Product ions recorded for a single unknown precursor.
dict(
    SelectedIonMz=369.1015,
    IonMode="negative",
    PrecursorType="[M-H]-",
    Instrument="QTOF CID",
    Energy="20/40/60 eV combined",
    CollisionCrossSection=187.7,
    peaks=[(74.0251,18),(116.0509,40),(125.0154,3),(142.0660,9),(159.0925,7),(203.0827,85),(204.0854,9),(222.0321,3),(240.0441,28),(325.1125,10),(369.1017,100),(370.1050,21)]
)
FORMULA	C20H19ClN2O3
GROUPS	carboxylic acid, amide, benzene ring, indole, aryl chloride
SMILES	O=C(CCc1ccccc1Cl)NC(Cc1c[nH]c2ccccc12)C(=O)O
NAME	2-[3-(2-chlorophenyl)propanamido]-3-(1H-indol-3-yl)propanoic acid
